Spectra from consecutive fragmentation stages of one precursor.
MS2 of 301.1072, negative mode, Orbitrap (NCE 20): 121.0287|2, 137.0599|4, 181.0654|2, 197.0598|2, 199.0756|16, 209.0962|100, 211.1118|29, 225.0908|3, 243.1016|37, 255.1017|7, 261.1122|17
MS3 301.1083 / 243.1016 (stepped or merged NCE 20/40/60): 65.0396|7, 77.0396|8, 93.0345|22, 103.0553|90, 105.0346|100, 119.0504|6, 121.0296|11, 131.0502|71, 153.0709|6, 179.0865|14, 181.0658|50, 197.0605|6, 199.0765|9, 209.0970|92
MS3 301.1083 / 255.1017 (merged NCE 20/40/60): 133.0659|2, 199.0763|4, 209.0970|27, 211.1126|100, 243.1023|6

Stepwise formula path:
C17H17O5-, minus C2H2O2 gives C15H15O3-
C17H17O5-, minus CH2O2 gives C16H15O3-
{"adduct": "[M+HCOO]-", "formula": "C16H16O3", "smiles": "CC(C(=O)O)c1cccc(C(O)c2ccccc2)c1"}
